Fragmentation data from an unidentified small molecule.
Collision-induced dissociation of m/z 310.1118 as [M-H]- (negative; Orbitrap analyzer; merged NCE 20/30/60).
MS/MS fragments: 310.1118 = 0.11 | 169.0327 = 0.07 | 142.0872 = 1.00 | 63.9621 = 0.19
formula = C15H21NO4S
rdbe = 6
smiles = CCC1(C(=O)O)CCCN1S(=O)(=O)Cc1cccc(C)c1
